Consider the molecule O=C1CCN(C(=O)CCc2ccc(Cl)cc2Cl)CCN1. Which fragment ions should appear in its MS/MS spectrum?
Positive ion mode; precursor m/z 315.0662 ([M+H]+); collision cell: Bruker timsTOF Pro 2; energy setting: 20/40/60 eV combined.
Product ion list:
peakList <- data.frame(peak_mz = c(86.061, 97.076, 98.060, 101.038, 102.047, 115.087, 137.015, 138.025, 158.977, 172.993, 200.987, 243.044, 244.028, 297.056, 315.064),
  h = c(0.46, 0.12, 0.54, 0.08, 0.20, 1.00, 0.16, 0.09, 0.65, 0.47, 0.02, 0.16, 0.11, 0.11, 0.03))
